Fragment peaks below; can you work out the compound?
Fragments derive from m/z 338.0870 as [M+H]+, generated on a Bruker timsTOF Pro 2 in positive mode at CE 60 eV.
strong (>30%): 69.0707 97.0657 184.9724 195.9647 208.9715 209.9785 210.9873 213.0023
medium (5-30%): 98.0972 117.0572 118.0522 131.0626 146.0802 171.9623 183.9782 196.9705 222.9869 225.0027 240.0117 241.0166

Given [M+H]+, one obtains M = 338.0870 - 1.0073 = 337.0797 Da.
The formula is C15H20BrN3O (+2.2 ppm, RDBE 7).
Can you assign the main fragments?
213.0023 C8H10BrN2+, loss of C7H11NO
210.9873 C8H8BrN2+, loss of C7H13NO
209.9785 C8H7BrN2+, loss of C7H14NO
208.9715 C8H6BrN2+, loss of C7H15NO
195.9647 C7H5BrN2+, loss of C8H16NO
184.9724 C6H6BrN2+, loss of C9H15NO
118.0522 C7H6N2+, loss of C8H15BrNO
97.0657 C6H9O+, loss of C9H12BrN3
69.0707 C5H9+, loss of C10H12BrN3O
The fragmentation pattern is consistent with N1(C(=O)C2(CC)CC2)CCCC(c2ncc(Br)cn2)C1, formula C15H20BrN3O.
